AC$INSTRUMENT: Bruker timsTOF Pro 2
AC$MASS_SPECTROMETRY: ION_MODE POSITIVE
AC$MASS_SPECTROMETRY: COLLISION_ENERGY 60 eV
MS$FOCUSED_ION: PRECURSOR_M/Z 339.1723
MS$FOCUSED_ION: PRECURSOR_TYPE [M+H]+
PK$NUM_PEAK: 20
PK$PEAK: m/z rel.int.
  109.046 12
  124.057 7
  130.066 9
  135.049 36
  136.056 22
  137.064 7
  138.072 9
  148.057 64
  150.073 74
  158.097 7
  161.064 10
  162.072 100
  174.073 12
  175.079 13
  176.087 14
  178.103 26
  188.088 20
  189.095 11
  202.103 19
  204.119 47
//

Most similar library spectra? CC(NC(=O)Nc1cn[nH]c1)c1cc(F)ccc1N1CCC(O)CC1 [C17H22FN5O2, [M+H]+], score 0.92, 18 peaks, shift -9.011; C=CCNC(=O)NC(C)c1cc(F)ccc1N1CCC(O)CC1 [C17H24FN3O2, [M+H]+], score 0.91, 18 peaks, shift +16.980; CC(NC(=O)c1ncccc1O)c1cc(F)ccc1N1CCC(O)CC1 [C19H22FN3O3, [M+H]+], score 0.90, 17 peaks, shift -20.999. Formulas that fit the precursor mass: C10H20F6N6 (-1.0 ppm), C17H23FN2O4 (+2.5 ppm), C14H28Cl2N4O (+3.0 ppm), C12H24ClFN6O2 (+5.0 ppm); 46 CHNOPSFCl formulas within 10 ppm. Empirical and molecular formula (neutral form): C17H23FN2O4. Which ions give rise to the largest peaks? 204.119 C13H15FN+, 162.072 C10H9FN+, 150.073 C9H9FN+, 148.057 C9H7FN+, 135.049 C8H6FN+. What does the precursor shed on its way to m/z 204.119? C4H9NO4. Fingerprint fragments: 109.046 = fluorobenzyl. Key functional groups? carboxylic acid, amide, alcohol, aniline nitrogen, benzene ring, piperidine, aryl fluoride. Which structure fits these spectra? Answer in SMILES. CC(C(=O)O)C(=O)NC(C)c1cc(F)ccc1N1CCC(O)CC1.
